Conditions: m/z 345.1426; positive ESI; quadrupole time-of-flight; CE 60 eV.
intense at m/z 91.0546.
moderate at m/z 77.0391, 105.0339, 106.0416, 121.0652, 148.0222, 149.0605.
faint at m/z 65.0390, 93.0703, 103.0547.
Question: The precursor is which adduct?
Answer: [M+H]+
Question: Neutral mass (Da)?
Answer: 344.1348
Question: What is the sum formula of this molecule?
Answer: C16H19F3N2O3
Question: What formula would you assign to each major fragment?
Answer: 121.0652 C8H9O+, 106.0416 C7H6O+, 105.0339 C7H5O+, 93.0703 C7H9+, 91.0546 C7H7+, 77.0391 C6H5+
Question: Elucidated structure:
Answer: COc1cc(C(=O)N(C)C2CCN(CC(F)(F)F)C2=O)ccc1C
Question: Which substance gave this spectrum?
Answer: 3-methoxy-N,4-dimethyl-N-[2-oxo-1-(2,2,2-trifluoroethyl)pyrrolidin-3-yl]benzamide
